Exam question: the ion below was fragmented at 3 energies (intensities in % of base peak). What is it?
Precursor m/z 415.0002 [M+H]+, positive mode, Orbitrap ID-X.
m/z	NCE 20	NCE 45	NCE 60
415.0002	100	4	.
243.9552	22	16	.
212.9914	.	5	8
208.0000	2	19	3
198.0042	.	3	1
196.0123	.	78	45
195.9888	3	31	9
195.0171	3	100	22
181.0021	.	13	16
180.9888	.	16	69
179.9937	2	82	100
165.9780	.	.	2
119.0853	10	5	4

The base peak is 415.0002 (C16H16ClN2O3S3+) when the collision energy is low and 179.9937 (C8H6NS2+) when it is high.
FRAGMENTS: 243.9552 C8H6NO2S3+; 196.0123 C8H8N2S2+; 180.9888 C7H5N2S2+; 179.9937 C8H6NS2+
FORMULA: C16H15ClN2O3S3
SMILES: CSc1nc2ccc(S(=O)(=O)NCCOc3ccc(Cl)cc3)cc2s1
